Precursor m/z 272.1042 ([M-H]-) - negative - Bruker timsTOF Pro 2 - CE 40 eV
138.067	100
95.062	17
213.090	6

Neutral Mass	273.1113
Formula	C14H15N3O3
Fragments	138.067 C6H8N3O-; 95.062 C5H7N2-
Smiles	Cc1cc(C(=O)NCc2cccc(C(=O)O)c2)n(C)n1
